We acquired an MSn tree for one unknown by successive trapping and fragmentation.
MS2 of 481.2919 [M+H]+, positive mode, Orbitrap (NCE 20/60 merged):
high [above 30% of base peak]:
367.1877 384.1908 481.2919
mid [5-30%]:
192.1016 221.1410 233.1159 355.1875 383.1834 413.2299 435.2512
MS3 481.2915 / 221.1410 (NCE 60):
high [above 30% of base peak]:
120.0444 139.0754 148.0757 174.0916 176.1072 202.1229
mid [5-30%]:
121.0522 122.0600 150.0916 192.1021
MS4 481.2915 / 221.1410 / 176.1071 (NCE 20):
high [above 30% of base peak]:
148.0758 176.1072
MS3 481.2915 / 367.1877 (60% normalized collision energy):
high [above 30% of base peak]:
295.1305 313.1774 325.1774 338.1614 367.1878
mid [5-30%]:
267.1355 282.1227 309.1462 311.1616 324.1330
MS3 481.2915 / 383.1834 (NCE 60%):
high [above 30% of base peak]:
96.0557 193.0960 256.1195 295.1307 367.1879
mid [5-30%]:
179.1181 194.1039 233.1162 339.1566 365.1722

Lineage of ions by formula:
C26H37N6O3+, minus C13H18N5O gives C13H19NO2+, minus C2H5O gives C11H14NO+
C26H37N6O3+, minus C7H14O gives C19H23N6O2+
C26H37N6O3+, minus C7H14 gives C19H23N6O3+
Q: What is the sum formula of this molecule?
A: C26H36N6O3
Q: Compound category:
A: Phenylpiperidines
Q: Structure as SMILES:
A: CCOc1cc(N2CCC(O)CC2)ccc1Nc1ncc2c(n1)N(C1CCCC1)CCC(=O)N2C
Q: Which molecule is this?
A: Mps1-IN-2
